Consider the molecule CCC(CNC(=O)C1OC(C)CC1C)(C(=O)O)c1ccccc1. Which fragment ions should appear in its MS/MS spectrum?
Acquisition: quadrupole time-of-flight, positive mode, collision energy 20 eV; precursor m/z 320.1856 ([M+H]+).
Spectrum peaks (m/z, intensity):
strong (>30%): 99.081 [C6H11O+] 274.181 [C17H24NO2+]
medium (5-30%): 144.102 [C7H14NO2+] 148.112 [C10H14N+] 302.176 [C18H24NO3+]
weak (<5%): 128.107 [C7H14NO+] 131.086 [C10H11+] 320.187 [C18H26NO4+]
CCS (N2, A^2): 257.1
